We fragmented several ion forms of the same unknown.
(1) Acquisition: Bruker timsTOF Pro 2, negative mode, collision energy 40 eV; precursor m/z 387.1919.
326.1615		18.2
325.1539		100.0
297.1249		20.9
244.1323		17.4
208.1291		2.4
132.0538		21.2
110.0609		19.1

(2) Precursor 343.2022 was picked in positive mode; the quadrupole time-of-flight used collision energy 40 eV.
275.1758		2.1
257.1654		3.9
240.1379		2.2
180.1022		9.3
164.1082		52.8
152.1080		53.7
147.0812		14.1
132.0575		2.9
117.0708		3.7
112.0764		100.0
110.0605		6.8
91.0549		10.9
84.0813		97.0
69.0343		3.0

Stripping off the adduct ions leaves 342.1937 from 387.1919 as [M+HCOO]-; 342.1949 from 343.2022 as [M+H]+.
FORMULA	C20H26N2O3
FRAGMENTS	from the [M+H]+ precursor, 164.1082 C10H14NO+; 152.1080 C9H14NO+; 147.0812 C10H11O+; 112.0764 C6H10NO+; 84.0813 C5H10N+
NAME	1-cyclopropanecarbonyl-N-[1-(3-methoxyphenyl)cyclopropyl]piperidine-3-carboxamide
SMILES	COc1cccc(C2(NC(=O)C3CCCN(C(=O)C4CC4)C3)CC2)c1
